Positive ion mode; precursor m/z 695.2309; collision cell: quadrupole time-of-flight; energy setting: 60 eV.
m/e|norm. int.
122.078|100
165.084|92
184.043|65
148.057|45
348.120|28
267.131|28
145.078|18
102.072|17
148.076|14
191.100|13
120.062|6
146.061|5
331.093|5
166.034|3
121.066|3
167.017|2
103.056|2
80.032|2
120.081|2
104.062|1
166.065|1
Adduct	[2M+H]+
Formula	C14H19F2N3O3S
Fragments	165.084 C6H11F2N2O+, 148.057 C6H8F2NO+, 145.078 C6H10FN2O+, 122.078 C5H10F2N+, 102.072 C5H9FN+
Groups	sulfonamide; urea; benzene ring; pyrrolidine
Smiles	CC(NC(=O)N1CCCC1C(F)F)c1cccc(S(N)(=O)=O)c1
